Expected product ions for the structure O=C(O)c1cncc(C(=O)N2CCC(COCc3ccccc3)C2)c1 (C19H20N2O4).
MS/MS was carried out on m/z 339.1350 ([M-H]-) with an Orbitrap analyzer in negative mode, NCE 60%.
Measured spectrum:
strong (30-100%): 41.9981 [CNO-] / 92.0500 [C6H6N-] / 107.0497 [C7H7O-] / 108.0449 [C6H6NO-] / 110.0606 [C6H8NO-] / 120.0448 [C7H6NO-] / 145.0400 [C8H5N2O-] / 147.0557 [C8H7N2O-]
medium (5-30%): 52.0188 [C3H2N-] / 78.0343 [C5H4N-] / 80.0499 [C5H6N-] / 82.0293 [C4H4NO-] / 106.0292 [C6H4NO-] / 121.0402 [C6H5N2O-] / 168.0811
